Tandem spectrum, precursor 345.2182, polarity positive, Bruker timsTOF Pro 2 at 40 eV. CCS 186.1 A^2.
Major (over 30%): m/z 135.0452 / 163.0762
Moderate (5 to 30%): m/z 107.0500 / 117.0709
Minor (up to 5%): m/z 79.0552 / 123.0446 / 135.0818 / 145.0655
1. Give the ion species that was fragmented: [M+H]+
2. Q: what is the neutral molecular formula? C20H28N2O3
3. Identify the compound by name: 1-cyclopentanecarbonyl-N-[(3,4-dihydro-2H-1,5-benzodioxepin-6-yl)methyl]pyrrolidin-3-amine
4. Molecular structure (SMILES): O=C(C1CCCC1)N1CCC(NCc2cccc3c2OCCCO3)C1
